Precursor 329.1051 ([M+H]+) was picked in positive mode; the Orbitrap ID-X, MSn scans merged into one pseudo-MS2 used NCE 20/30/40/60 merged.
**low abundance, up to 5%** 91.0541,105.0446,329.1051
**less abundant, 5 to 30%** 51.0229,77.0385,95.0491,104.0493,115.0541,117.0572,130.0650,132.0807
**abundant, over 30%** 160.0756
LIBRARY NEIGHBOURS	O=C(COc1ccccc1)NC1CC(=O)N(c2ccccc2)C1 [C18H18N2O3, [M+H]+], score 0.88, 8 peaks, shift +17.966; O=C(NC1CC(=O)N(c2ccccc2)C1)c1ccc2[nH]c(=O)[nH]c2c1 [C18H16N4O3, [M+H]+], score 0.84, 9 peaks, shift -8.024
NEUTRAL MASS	328.0979
FORMULA	C18H17ClN2O2
FRAGMENTS	160.0756 C10H10NO+; 132.0807 C9H10N+; 130.0650 C9H8N+; 117.0572 C8H7N+; 115.0541 C9H7+; 104.0493 C7H6N+; 77.0385 C6H5+; 51.0229 C4H3+
DIAGNOSTIC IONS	91.0541 = benzyl/tropylium, 77.0385 = phenyl
RDBE	11
SMILES	O=C(Cc1ccc(Cl)cc1)NC1CC(=O)N(c2ccccc2)C1
